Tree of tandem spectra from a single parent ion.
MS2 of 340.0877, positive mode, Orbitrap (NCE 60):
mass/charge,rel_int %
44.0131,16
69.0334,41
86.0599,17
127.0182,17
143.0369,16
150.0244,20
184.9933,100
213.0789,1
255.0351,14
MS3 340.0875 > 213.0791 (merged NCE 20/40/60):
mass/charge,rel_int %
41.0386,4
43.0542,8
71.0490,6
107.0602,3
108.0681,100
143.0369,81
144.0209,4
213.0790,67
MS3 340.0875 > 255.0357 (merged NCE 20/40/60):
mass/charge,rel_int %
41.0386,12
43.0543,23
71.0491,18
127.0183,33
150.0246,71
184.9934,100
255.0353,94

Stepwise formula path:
C15H19ClN3O2S+ -(C5H5NOS)-> C10H14ClN2O+
C15H19ClN3O2S+ -(C4H7NO)-> C11H12ClN2OS+
Adduct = [M+H]+
Formula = C15H18ClN3O2S
Smiles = CCCC(=O)Nc1ccc(Cl)c(NC(=S)NC(=O)C2CC2)c1
